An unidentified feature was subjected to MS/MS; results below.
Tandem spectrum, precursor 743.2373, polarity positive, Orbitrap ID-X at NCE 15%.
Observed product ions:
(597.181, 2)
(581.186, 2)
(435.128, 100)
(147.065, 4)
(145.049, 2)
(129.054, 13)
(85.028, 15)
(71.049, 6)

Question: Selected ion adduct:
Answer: [M+H]+
Question: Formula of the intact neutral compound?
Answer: C33H42O19
Question: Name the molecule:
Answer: Troxerutin
Question: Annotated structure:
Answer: CC1OC(OCC2OC(Oc3c(-c4ccc(OCCO)c(OCCO)c4)oc4cc(OCCO)cc(O)c4c3=O)C(O)C(O)C2O)C(O)C(O)C1O
